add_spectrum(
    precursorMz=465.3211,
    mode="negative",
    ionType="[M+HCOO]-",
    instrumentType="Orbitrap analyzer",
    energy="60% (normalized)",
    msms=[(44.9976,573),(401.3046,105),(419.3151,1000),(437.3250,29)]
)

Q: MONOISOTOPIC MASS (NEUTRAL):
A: 420.3240
Q: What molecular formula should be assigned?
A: C26H44O4
Q: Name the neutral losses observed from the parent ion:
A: CH2O2 (formic acid from the adduct) to 419.3151
Q: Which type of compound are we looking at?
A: Bile acids, alcohols and derivatives
Q: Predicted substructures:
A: carboxylic acid; alcohol; steroid-type tetracycle
Q: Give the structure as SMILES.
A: CCC1C(O)C2C3CCC(C(C)CCC(=O)O)C3(C)CCC2C2(C)CCC(O)CC12
Q: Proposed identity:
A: Obeticholic acid
